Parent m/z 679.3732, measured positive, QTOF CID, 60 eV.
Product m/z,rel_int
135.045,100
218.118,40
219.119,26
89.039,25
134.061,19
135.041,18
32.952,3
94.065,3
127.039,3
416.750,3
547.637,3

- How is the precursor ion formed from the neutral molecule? [2M+H]+
- What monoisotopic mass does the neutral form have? 339.1834
- Determine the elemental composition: C21H25NO3
- Note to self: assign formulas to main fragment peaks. 218.118 C13H16NO2+; 135.045 C8H7O2+; 89.039 C7H5+
- Deduced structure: Cc1cccc(C)c1OC1CCN(C(=O)c2cccc(CO)c2)CC1
